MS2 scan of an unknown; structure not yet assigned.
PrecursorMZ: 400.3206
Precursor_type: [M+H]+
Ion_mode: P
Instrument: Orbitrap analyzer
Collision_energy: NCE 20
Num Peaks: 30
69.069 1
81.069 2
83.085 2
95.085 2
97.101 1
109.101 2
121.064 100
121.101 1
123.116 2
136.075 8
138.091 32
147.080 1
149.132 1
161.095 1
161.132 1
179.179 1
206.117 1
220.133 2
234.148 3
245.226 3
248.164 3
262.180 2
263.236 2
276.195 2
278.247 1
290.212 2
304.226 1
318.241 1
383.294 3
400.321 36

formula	C26H41NO2
smiles	CCCCCC=CCC=CCCCCCCCC(=O)NCc1cccc(OC)c1
name	(9Z,12Z)-N-(3-Methoxybenzyl)Octadeca-9,12-Dienamide
reported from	Lepidium meyenii
